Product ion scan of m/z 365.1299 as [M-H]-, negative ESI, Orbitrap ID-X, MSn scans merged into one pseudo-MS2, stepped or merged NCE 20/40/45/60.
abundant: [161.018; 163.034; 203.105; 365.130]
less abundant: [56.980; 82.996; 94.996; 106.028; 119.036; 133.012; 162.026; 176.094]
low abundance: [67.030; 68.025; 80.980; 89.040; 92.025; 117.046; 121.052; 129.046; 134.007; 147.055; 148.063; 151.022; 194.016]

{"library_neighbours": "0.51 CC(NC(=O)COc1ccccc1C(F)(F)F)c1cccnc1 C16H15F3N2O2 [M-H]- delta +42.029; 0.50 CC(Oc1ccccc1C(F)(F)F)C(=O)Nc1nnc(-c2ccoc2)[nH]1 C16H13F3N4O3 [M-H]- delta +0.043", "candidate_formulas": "C17H18N8S (-0.9 ppm), C21H19FN2O3 (-2.2 ppm), C15H24ClFN2O5 (+3.8 ppm); 47 CHNOPSFCl formulas within 5 ppm", "formula": "C17H18N8S", "smiles": "c1csc(-c2[nH]ncc2CN2CCN(c3cnn4cnnc4c3)CC2)c1", "name": "1-{[3-(THIOPHEN-2-YL)-1H-PYRAZOL-4-YL]METHYL}-4-{[1,2,4]TRIAZOLO[4,3-B]PYRIDAZIN-7-YL}PIPERAZINE"}
